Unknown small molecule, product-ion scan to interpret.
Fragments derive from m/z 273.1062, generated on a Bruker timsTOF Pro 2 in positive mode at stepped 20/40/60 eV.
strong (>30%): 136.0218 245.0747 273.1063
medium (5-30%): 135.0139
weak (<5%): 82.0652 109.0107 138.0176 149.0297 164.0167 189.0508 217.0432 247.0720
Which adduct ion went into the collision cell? [M+H]+
Anyone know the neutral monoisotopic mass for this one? 272.0983
What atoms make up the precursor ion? C15H17N2OS+
What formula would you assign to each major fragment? 245.0747 C13H13N2OS+; 136.0218 C7H6NS+; 135.0139 C7H5NS+
The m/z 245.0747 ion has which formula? C13H13N2OS+
Neutral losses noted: C2H4 (ethylene) to 245.0747
Formula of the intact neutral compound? C15H16N2OS
Degree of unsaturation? 9
Annotated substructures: amide, pyridine, pyrrolidine, thiophene
Proposed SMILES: O=C(c1cc2ccncc2s1)N1CCC2(CCC2)C1
Best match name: 6-{thieno[2,3-c]pyridine-2-carbonyl}-6-azaspiro[3.4]octane
